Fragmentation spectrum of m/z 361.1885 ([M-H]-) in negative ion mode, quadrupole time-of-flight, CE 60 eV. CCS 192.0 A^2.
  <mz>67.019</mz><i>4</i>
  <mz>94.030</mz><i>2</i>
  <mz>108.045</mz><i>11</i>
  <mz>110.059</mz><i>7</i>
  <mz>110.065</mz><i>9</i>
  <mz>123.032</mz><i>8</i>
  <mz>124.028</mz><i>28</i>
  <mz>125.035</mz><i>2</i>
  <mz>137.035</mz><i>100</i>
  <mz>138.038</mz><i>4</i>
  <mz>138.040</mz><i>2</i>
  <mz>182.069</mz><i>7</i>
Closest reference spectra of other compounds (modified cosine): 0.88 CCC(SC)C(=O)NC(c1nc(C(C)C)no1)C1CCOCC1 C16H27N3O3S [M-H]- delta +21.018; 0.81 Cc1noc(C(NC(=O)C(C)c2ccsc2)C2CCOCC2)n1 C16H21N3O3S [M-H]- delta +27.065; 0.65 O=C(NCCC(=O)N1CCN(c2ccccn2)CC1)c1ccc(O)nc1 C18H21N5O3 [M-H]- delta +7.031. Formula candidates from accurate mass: C18H26N4O4 (+1.0 ppm), C16H28F2N4OS (+1.6 ppm), C20H30ClF3 (-8.4 ppm); 40 CHNOPSFCl formulas within 10 ppm. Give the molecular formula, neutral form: C18H26N4O4. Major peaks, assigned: 137.035 C6H5N2O2-; 110.059 C6H8NO-; 108.045 C6H6NO-; 67.019 C4H3O-. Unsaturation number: 8. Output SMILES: Cc1noc(C)c1CC(=O)NC(c1nc(C(C)C)no1)C1CCOCC1. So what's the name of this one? 2-(3,5-dimethyl-1,2-oxazol-4-yl)-N-[(oxan-4-yl)[3-(propan-2-yl)-1,2,4-oxadiazol-5-yl]methyl]acetamide.
